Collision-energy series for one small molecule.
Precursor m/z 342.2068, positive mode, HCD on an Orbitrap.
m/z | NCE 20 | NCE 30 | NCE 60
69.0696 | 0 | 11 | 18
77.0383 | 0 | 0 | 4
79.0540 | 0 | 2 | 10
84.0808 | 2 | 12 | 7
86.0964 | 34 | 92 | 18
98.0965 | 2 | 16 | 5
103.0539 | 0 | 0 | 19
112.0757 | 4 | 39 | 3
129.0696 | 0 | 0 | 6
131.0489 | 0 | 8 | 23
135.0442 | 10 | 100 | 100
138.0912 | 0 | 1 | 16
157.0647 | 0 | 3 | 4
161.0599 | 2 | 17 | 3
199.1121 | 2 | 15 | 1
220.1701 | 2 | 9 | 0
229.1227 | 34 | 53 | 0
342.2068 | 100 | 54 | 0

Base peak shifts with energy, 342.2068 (C21H28NO3+) first, then 135.0442 (C8H7O2+) at the top of the ramp.
ADDUCT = [M+H]+
FORMULA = C21H27NO3
CLASS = Organoheterocyclic compounds > Benzodioxoles
NAME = Pipernonaline
SMILES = c1cc2c(cc1C=CCCCCC=CC(=O)N1CCCCC1)OCO2
REPORTED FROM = Piper longum, Piper retrofractum, Piper nigrum, Piper pedicellatum
